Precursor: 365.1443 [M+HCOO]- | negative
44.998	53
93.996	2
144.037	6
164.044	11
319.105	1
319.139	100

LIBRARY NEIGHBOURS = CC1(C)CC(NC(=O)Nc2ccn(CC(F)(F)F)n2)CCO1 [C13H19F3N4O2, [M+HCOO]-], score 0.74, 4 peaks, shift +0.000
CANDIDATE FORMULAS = C13H19F3N4O2 (+0.3 ppm), C14H24O8 (-3.2 ppm), C10H20F4N4O3 (-3.3 ppm); 18 CHNOPSFCl formulas within 5 ppm
FORMULA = C13H19F3N4O2
PRECURSOR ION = C14H20F3N4O4-
FRAGMENTS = 319.139 C13H18F3N4O2-; 164.044 C5H5F3N3-; 144.037 C5H4F2N3-
RDBE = 5
SMILES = CC1(C)CC(NC(=O)Nc2cnn(CC(F)(F)F)c2)CCO1
INSTRUMENT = Orbitrap ID-X
COLLISION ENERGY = 20% (normalized)
